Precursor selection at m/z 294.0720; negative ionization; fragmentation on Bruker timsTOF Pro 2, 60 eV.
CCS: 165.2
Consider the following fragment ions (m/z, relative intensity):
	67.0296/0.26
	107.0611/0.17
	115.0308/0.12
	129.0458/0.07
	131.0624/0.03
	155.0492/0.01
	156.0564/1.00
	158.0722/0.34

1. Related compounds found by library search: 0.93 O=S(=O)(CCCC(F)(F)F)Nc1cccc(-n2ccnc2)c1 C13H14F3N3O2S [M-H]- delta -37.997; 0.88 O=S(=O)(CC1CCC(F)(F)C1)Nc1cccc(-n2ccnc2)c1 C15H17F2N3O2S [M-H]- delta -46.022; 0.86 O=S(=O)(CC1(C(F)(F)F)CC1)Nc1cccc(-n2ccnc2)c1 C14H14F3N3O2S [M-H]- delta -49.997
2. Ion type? [M-H]-
3. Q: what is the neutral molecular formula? C13H14FN3O2S
4. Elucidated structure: O=S(=O)(CC1(F)CC1)Nc1cccc(-n2ccnc2)c1
